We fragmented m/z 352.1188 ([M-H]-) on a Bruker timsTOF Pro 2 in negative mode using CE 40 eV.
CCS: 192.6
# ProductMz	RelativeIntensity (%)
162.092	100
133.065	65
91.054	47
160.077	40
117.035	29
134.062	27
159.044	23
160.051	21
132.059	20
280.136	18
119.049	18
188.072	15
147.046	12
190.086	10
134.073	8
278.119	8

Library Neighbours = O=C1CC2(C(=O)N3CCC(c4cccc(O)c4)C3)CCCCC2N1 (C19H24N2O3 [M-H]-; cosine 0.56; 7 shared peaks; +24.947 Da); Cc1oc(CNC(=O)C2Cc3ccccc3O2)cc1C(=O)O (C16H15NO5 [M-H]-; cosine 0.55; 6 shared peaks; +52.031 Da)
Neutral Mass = 353.1263
Formula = C20H19NO5
Precursor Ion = C20H18NO5-
Fragments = 162.092 C10H12NO-, 160.077 C10H10NO-, 160.051 C10H8O2-, 159.044 C10H7O2-, 134.062 C8H8NO-, 133.065 C9H9O-, 117.035 C8H5O-, 91.054 C7H7-
Smiles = O=C(O)c1cccc(CC(=O)N2CCCC2c2ccc3c(c2)OCO3)c1
Name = 3-{2-[2-(1,3-dioxaindan-5-yl)pyrrolidin-1-yl]-2-oxoethyl}benzoic acid
